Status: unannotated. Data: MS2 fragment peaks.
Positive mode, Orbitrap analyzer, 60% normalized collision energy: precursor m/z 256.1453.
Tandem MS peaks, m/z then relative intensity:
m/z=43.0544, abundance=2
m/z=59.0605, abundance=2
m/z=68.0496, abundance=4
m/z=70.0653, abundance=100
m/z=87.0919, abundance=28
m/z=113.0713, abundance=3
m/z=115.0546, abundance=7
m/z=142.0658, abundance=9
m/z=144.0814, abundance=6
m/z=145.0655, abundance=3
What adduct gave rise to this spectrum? [M+H]+
Give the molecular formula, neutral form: C15H17N3O
What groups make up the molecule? secondary amine, urea, benzene ring, pyrrolidine
Structure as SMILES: O=C(Nc1cccc2ccccc12)NC1CCNC1
